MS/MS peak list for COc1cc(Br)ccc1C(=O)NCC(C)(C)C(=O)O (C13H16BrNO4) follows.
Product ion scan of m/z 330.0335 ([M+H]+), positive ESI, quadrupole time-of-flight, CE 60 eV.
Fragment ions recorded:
# Big peaks [30-100%]
169.936 [C6H3BrO+] 154.949 [C6H4Br+] 212.955 [C8H6BrO2+]
# Mid-size peaks [5-30%]
197.932 [C7H3BrO2+] 141.942 [C5H3Br+] 78.047 [C6H6+]
# Small peaks [0-5%]
76.031 [C6H4+] 156.965 [C6H6Br+] 134.036 [C8H6O2+]
